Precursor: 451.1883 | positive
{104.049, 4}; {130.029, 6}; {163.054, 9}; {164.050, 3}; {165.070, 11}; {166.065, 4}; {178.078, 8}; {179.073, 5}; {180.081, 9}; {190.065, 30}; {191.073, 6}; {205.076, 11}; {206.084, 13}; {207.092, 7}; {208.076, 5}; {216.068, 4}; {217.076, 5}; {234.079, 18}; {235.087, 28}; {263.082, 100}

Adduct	[M+H]+
Formula	C26H22N6O2
Precursor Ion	C26H23N6O2+
Fragments	263.082 C16H11N2O2+, 235.087 C15H11N2O+, 217.076 C15H9N2+, 207.092 C14H11N2+, 206.084 C14H10N2+, 205.076 C14H9N2+, 130.029 C8H4NO+, 104.049 C7H6N+
Groups	amide, nitrile, benzene ring, pyridine, piperazine
Smiles	N#Cc1cccnc1N1CCN(C(=O)c2cccc(Cc3n[nH]c(=O)c4ccccc34)c2)CC1
Instrument	Orbitrap ID-X, MSn scans merged into one pseudo-MS2
Collision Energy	stepped or merged NCE 20/30/40/60
